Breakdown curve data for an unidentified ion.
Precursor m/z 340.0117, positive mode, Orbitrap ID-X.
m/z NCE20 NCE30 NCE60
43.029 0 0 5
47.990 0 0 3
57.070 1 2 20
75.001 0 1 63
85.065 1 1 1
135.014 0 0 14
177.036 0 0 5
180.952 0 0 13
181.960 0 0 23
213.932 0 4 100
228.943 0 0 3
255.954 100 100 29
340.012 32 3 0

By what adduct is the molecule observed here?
[M+H]+
Annotated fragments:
255.954 C8H7BrN3S+, 57.070 C4H9+
MolecularFormula:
C13H14BrN3OS
Q: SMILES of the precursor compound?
CC(C)CC(=O)Nc1nc(-c2ccc(Br)cc2)ns1
